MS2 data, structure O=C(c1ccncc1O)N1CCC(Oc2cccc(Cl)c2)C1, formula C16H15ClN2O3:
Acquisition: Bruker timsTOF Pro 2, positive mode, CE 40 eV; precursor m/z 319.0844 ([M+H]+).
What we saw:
30-100% at m/z 122.025 [C6H4NO2+].
5-30% at m/z 70.066 [C4H8N+]	78.034 [C5H4N+]	94.029 [C5H4NO+]	198.069 [C10H13ClNO+].
0-5% at m/z 124.040 [C6H6NO2+].
CCS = 172.9
